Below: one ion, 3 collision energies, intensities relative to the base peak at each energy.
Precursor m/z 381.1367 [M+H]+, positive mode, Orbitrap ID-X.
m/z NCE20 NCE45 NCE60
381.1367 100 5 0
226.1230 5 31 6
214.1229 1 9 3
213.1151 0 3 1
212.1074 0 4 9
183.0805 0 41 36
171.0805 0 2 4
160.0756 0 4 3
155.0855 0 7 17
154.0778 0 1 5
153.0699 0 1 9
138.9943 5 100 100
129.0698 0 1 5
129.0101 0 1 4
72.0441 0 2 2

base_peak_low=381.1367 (C22H22ClN2O2+); base_peak_high=138.9943 (C7H4ClO+)
FRAGMENTS: 226.1230 C15H16NO+, 183.0805 C13H11O+, 155.0855 C12H11+, 138.9943 C7H4ClO+
FORMULA: C22H21ClN2O2
CLASS: Benzenoids > Benzene and substituted derivatives > Benzoyl derivatives
SMILES: O=C(c1ccc(Cl)cc1)N1CCC(=Cc2ccc(C3=NCCO3)cc2)CC1
